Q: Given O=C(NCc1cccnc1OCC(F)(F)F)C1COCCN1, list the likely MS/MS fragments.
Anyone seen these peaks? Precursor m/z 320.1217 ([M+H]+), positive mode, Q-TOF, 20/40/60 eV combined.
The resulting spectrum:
MZ 86.0607 INT 999, MZ 92.0500 INT 97, MZ 162.0536 INT 31, MZ 190.0483 INT 464, MZ 207.0745 INT 402, MZ 275.1005 INT 22
MZ 320.1222 INT 366
